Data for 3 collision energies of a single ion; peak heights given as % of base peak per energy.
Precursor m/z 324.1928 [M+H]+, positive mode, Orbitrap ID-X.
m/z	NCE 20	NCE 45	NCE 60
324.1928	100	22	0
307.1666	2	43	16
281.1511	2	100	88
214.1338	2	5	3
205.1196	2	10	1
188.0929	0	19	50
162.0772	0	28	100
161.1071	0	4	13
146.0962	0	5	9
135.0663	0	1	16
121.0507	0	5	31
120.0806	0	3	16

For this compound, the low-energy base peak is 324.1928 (C17H22N7+) and the high-energy base peak is 162.0772 (C7H8N5+).
1. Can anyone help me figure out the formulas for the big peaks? 307.1666 C17H19N6+, 281.1511 C15H17N6+, 205.1196 C9H13N6+, 188.0929 C9H10N5+, 162.0772 C7H8N5+, 161.1071 C10H13N2+, 135.0663 C6H7N4+, 121.0507 C5H5N4+
2. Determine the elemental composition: C17H21N7
3. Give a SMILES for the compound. N1(c2ncnc3c2cnn3CCN)CCN(c2ccccc2)CC1
